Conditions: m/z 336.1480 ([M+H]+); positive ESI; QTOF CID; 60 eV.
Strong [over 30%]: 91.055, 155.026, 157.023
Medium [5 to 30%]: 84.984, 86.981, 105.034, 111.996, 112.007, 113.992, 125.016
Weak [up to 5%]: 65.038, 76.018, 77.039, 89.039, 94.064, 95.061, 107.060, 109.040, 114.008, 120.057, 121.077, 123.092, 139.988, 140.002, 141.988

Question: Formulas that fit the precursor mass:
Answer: C14H23ClFN3O3 (-1.4 ppm), C17H22ClN3O2 (+2.0 ppm), C23H17N3 (-4.5 ppm), C12H22FN5O3S (-6.0 ppm); 47 CHNOPSFCl formulas within 10 ppm
Question: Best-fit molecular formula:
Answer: C17H22ClN3O2
Question: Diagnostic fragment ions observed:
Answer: 125.016 = chlorobenzyl; 91.055 = benzyl/tropylium; 77.039 = phenyl
Question: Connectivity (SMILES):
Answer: COc1ccc(CNCC2CCOC2c2cnn(C)c2)c(Cl)c1
